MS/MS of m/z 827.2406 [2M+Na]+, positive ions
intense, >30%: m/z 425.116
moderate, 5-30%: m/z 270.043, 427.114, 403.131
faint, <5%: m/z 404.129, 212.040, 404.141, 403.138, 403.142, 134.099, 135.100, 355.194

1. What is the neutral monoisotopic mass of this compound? 402.1249
2. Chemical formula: C20H22N2O5S
3. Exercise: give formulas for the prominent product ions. 270.043 C11H12NO5S+
4. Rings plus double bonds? 11
5. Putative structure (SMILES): c1cc(C(=O)OCC(=O)N2CCCc3ccccc32)ccc1S(=O)(=O)NCC
6. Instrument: Bruker timsTOF Pro 2
7. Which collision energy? 40 eV
8. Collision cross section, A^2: 287.2
